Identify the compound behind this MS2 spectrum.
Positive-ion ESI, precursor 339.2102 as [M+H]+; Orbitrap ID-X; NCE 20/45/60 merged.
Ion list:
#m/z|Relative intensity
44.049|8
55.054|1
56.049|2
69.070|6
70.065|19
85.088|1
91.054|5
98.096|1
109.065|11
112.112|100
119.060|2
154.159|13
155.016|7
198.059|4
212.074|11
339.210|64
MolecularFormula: C18H30N2O2S
Structure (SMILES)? Cc1cccc(S(=O)(=O)N(C)C(C)CCN2CCC(C)CC2)c1
